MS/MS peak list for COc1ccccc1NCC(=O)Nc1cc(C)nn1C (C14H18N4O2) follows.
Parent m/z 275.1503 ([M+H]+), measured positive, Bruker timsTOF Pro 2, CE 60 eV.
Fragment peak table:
{(77.039,0.082) "C6H5+";(79.055,0.023) "C6H7+";(91.055,0.022) "C7H7+";(93.034,0.036) "C6H5O+";(93.058,0.063) "C6H7N+";(95.061,0.057) "C5H7N2+";(96.056,0.030) "C4H6N3+";(97.064,0.128);(106.066,0.026) "C7H8N+";(112.088,0.153) "C5H10N3+";(120.045,1.000) "C7H6NO+";(136.076,0.024) "C8H10NO+"}
CCS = 168.1
